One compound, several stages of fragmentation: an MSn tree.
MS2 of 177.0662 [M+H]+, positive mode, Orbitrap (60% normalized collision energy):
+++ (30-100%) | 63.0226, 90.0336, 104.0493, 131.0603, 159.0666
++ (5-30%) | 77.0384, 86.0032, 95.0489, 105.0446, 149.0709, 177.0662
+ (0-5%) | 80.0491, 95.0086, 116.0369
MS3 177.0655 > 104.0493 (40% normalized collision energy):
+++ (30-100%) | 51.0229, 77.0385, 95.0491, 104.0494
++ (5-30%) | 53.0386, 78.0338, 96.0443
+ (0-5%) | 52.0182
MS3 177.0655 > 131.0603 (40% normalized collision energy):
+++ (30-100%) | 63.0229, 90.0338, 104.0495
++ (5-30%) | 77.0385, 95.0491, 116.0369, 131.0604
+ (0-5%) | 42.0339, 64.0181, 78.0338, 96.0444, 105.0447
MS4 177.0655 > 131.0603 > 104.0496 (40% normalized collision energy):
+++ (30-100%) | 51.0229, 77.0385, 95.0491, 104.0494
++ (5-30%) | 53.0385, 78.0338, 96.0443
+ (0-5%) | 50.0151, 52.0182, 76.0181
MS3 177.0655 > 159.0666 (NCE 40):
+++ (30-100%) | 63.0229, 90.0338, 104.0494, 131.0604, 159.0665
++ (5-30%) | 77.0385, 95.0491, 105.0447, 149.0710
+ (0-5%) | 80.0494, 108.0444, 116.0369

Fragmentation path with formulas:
C9H9N2O2+ -(CH2O2)-> C8H7N2+ -(CHN)-> C7H6N+
Formula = C9H8N2O2
Smiles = c1cc(C(=O)O)c2nc(C)[nH]c2c1
